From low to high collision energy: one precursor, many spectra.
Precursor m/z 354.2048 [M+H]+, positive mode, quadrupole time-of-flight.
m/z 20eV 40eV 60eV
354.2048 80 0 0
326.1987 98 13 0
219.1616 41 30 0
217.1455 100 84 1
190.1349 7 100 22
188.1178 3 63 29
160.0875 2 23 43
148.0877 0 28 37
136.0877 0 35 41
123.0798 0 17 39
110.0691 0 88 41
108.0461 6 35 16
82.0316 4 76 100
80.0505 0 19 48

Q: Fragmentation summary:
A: 219.1616 C12H19N4+; 217.1455 C12H17N4+; 190.1349 C11H16N3+; 188.1178 C11H14N3+; 160.0875 C9H10N3+; 148.0877 C8H10N3+; 136.0877 C7H10N3+; 123.0798 C8H11O+
Q: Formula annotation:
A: C18H23N7O
Q: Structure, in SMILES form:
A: O=C(c1cn(C2CC2)nn1)N1CC(c2nc(C3CC3)n[nH]2)C(C2CC2)C1
